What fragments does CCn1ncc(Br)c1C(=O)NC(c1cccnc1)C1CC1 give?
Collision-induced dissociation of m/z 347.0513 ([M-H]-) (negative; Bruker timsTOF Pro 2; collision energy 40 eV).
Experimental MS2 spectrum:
- Small peaks, <5%: 116.921 / 117.929
- Mid-size peaks, 5-30%: 172.971
- Big peaks, >30%: 144.940 / 78.919 / 145.960
